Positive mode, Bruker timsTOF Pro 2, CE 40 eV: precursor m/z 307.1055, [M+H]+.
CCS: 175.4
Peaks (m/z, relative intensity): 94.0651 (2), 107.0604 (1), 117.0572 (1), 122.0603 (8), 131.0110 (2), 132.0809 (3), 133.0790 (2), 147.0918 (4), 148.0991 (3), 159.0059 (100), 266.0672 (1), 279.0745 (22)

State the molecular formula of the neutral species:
C16H13F3N2O
What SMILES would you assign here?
O=C(Nc1ccc2c(c1)CCCN2)c1ccc(F)c(F)c1F
